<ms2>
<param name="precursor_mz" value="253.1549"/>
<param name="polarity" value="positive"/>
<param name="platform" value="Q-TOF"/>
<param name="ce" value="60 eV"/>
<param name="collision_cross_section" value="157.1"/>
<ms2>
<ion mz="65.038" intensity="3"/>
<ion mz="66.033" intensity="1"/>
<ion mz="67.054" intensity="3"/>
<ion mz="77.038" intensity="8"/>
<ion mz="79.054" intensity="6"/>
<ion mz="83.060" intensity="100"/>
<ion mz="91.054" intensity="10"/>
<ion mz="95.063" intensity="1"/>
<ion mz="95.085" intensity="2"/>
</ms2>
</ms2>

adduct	[M+H]+
formula	C13H20N2O3
smiles	C(C1CCOCC1)C(C)(C(=O)O)n1cc(C)cn1
name	2-methyl-2-(4-methyl-1H-pyrazol-1-yl)-3-(oxan-4-yl)propanoic acid
